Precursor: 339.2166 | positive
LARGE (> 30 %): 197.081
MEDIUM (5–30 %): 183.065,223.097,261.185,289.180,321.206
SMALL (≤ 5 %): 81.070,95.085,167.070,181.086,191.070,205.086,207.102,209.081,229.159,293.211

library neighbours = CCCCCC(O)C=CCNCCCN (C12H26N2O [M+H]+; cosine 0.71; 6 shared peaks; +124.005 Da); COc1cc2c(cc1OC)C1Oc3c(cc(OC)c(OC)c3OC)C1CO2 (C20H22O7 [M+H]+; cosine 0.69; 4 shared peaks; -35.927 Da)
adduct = [M+H]+
neutral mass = 338.2093
candidate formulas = C19H30O5 (0.0 ppm), C17H32F2O2S (+0.6 ppm), C10H24F2N10O (-2.8 ppm), C20H31FOS (+4.0 ppm); 14 CHNOPSFCl formulas within 5 ppm
formula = C19H30O5
fragments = 321.206 C19H29O4+; 289.180 C18H25O3+; 197.081 C10H13O4+
class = Prenol lipids / Quinone and hydroquinone lipids
smiles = COC1=C(OC)C(=O)C(CCCCCCCCCCO)=C(C)C1=O
name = idebenone
instrument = Orbitrap ID-X
collision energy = NCE 20
